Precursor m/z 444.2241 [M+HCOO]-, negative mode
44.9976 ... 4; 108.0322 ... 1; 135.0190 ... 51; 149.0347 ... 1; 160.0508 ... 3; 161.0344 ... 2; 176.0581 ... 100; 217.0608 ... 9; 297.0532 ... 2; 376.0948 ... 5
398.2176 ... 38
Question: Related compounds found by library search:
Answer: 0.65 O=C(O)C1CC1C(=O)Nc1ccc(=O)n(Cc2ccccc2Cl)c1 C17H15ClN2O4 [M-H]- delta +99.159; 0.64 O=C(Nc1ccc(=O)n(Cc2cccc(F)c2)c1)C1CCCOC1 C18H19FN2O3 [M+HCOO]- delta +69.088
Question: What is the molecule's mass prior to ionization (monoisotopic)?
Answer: 399.2270
Question: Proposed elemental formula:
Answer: C21H29N5O3
Question: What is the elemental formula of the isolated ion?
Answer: C22H30N5O5-
Question: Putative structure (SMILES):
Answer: Cc1nn(C)c(C)c1CCCN(C)C(=O)COc1ccc(NC(=O)C2CC2)cn1
Question: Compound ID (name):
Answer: N-[6-({METHYL[3-(1,3,5-TRIMETHYL-1H-PYRAZOL-4-YL)PROPYL]CARBAMOYL}METHOXY)PYRIDIN-3-YL]CYCLOPROPANECARBOXAMIDE
Question: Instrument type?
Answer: Orbitrap ID-X, MSn scans merged into one pseudo-MS2
Question: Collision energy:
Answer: NCE 15/20/40/60 merged
